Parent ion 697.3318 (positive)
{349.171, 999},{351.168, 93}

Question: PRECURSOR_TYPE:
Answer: [2M+H]+
Question: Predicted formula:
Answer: C17H24N4O2S
Question: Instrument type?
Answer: Bruker timsTOF Pro 2
Question: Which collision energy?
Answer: 20 eV
Question: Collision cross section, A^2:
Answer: 250.8
